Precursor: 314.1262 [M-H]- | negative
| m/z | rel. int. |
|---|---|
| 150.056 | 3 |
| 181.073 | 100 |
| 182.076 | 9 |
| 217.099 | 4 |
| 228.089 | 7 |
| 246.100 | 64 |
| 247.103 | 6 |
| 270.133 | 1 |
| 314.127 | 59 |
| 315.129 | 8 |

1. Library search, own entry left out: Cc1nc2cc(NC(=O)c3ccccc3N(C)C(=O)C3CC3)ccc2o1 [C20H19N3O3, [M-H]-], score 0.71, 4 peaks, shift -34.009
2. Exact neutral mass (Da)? 315.1331
3. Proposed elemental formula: C15H17N5O3
4. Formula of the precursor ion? C15H16N5O3-
5. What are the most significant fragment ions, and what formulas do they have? 246.100 C11H12N5O2-; 228.089 C11H10N5O-; 217.099 C12H13N2O2-
6. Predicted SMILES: CN(C(=O)C1CC1)c1ccccc1C(=O)NCc1n[nH]c(=O)[nH]1
7. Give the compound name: 2-(N-methylcyclopropaneamido)-N-[(5-oxo-4,5-dihydro-1H-1,2,4-triazol-3-yl)methyl]benzamide
8. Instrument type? Bruker timsTOF Pro 2
9. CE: 20 eV
10. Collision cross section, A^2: 173.7
